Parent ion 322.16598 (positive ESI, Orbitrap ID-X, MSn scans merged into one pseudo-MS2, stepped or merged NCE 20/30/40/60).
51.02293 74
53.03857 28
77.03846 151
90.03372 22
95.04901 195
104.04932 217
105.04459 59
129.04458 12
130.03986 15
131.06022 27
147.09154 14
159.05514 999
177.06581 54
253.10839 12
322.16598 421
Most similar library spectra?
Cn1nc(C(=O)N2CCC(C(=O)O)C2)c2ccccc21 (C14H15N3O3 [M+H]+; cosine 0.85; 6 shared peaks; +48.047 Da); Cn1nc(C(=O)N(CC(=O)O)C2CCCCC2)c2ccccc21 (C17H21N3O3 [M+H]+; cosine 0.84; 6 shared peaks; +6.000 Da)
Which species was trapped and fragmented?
[M+H]+
What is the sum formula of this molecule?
C18H19N5O
Which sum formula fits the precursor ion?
C18H20N5O+
Notable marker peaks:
77.03846 = phenyl
What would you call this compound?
N-[1-(1-METHYL-1H-INDAZOLE-3-CARBONYL)PYRROLIDIN-3-YL]PYRIDIN-3-AMINE
Elucidated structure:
Cn1nc(C(=O)N2CCC(Nc3cccnc3)C2)c2ccccc21
